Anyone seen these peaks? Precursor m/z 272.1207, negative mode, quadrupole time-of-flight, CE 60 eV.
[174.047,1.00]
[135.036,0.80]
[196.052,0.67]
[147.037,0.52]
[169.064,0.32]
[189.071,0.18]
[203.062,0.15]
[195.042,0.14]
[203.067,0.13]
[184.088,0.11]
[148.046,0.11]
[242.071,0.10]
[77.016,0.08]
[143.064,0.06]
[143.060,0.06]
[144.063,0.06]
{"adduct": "[M-H]-", "neutral_mass": "273.1277", "candidate_formulas": "C7H18ClF2N7 (-0.2 ppm), C15H16FN3O (+0.9 ppm), C17H20ClN (-1.7 ppm), C9H18F3N3O3 (-7.5 ppm); 16 CHNOPSFCl formulas within 10 ppm", "formula": "C15H16FN3O", "rdbe": "9", "groups": "amide; benzene ring; pyrazole; aryl fluoride", "smiles": "c1(F)cc(NC(=O)C2CC2)ccc1-n1nc(C)cc1C"}
